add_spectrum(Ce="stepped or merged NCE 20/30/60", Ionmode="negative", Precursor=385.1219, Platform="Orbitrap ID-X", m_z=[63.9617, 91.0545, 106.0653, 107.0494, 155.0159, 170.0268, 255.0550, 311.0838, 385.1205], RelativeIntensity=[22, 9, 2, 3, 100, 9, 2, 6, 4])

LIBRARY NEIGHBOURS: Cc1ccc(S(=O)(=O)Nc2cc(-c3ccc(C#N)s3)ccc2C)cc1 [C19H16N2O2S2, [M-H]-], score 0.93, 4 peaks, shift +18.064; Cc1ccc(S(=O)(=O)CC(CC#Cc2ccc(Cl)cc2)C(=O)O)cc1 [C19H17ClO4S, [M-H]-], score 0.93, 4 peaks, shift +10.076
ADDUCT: [M-H]-
CANDIDATE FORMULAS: C17H26ClF3O2S (-0.6 ppm), C13H19FN8O3S (+1.8 ppm), C20H22N2O4S (-2.2 ppm); 71 CHNOPSFCl formulas within 5 ppm
FORMULA: C20H22N2O4S
CLASS: Amino acids, peptides, and analogues
SMILES: c1cc(C)ccc1S(=O)(=O)NC(Cc1c[nH]c2ccccc12)C(=O)OCC
